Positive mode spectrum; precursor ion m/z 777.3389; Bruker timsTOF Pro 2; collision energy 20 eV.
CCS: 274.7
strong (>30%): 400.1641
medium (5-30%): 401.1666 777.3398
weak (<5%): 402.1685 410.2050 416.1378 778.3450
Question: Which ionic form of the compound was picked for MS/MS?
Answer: [2M+Na]+
Question: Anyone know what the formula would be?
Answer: C22H23N3O3
Question: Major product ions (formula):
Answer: 400.1641 C22H23N3NaO3+
Question: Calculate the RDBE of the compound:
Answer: 13
